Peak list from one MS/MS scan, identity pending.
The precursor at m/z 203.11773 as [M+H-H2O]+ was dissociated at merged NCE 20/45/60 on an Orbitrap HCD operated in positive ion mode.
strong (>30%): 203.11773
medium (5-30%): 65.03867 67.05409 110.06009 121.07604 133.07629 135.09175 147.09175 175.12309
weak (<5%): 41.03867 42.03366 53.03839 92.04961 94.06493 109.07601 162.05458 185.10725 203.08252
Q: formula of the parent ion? C12H15N2O+. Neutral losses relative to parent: CO (carbon monoxide) to 175.12309. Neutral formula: C12H16N2O2. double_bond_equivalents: 6. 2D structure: Cc1ccc(N2CCCC(C(=O)O)C2)nc1. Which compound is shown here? 1-(5-METHYLPYRIDIN-2-YL)PIPERIDINE-3-CARBOXYLIC ACID.
